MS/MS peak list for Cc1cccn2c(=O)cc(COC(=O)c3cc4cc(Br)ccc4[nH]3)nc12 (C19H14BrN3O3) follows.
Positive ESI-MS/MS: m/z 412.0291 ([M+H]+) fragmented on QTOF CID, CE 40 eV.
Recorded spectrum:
    mz[119.062]=26 C7H7N2+
    mz[145.076]=65 C9H9N2+
    mz[173.071]=223 C10H9N2O+
    mz[191.082]=538 C10H11N2O2+
    mz[193.960]=118 C8H5BrN+
    mz[221.955]=999 C9H5BrNO+
CCS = 192.5
